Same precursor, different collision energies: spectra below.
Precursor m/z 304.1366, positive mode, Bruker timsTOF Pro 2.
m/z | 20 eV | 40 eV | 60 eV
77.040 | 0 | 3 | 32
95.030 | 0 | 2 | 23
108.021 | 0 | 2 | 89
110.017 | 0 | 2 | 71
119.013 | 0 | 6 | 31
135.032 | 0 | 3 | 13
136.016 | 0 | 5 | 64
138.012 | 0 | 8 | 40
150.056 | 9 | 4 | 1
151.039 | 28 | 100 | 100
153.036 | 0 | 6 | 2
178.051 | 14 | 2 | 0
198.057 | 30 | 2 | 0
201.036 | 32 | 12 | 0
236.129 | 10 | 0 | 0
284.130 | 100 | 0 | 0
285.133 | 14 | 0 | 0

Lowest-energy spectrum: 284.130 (C14H19FNO4+) on top. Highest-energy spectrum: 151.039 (C8H7O3+) on top.
Adduct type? [M+H]+
Molecular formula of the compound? C14H19F2NO4
Deduced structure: COc1cccc(C(=O)NC(CO)C(C)C)c1OC(F)F
